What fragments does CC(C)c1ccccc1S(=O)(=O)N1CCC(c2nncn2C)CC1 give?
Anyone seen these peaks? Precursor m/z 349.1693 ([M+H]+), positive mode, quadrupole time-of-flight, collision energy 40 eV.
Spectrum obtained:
82.0658 [26%] [C5H8N+]
84.0560 [17%] [C3H6N3+]
91.0547 [15%] [C7H7+]
97.0639 [14%]
110.0718 [100%] [C5H8N3+]
123.0791 [3%]
124.0871 [10%] [C6H10N3+]
135.0265 [5%] [C8H7S+]
137.0425 [3%] [C8H9S+]
148.0346 [4%]
151.0984 [3%] [C7H11N4+]
165.0374 [4%] [C9H9OS+]
165.1137 [8%] [C8H13N4+]
166.1206 [4%]
167.1292 [5%] [C8H15N4+]
229.0758 [5%]
285.2075 [3%]
349.1701 [25%] [C17H25N4O2S+]
Ion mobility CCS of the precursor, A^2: 181.2
